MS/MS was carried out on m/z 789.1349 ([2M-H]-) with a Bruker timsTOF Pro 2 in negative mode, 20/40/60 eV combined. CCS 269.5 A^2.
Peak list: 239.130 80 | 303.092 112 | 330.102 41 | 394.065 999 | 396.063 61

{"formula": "C15H17N5O4S2", "fragments": "303.092 C14H15N4O2S-", "groups": "sulfonamide; benzene ring; pyridine", "smiles": "N(c1ccc2nnc(C(C)C)n2c1)S(=O)(=O)c1ccc(S(N)(=O)=O)cc1"}
